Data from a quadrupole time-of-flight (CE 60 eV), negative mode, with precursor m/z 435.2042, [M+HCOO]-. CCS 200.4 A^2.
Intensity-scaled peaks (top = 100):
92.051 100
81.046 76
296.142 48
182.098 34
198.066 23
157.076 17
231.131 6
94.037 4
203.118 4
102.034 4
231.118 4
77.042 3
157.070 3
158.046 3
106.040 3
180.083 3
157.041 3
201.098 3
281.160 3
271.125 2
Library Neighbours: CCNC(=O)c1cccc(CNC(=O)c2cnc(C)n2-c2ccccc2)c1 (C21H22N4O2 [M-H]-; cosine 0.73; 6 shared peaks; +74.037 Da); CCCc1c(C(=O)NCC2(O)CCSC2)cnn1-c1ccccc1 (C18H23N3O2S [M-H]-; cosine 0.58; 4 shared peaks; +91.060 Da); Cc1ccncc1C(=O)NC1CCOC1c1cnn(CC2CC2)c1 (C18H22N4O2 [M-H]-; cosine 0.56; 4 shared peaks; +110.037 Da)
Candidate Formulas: C23H26N4O2 (+1.1 ppm), C17H28F2N4O4 (-4.8 ppm), C17H34ClF3N2S (-6.0 ppm), C21H36Cl2O2 (-8.3 ppm), C15H27FN6O5 (+8.5 ppm); 76 CHNOPSFCl formulas within 10 ppm
Formula: C23H26N4O2
Precursor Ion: C24H27N4O4-
Fragments: 296.142 C17H18N3O2-; 198.066 C11H8N3O-; 157.076 C10H9N2-; 92.051 C6H6N-; 81.046 C4H5N2-
Smiles: CCC(C)NC(=O)c1cccc(CNC(=O)c2cnc(C)n2-c2ccccc2)c1
